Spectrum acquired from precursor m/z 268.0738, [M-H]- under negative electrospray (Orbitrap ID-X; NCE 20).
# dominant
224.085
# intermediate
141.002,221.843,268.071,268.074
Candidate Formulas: C11H18ClF2NS (-2.1 ppm), C13H16ClNO3 (-3.0 ppm), C14H11N3O3 (+3.8 ppm); 11 CHNOPSFCl formulas within 5 ppm
Formula: C13H16ClNO3
Fragments: 224.085 C12H15ClNO-
Smiles: CC(C)(C)C(=O)NCc1ccc(Cl)c(C(=O)O)c1
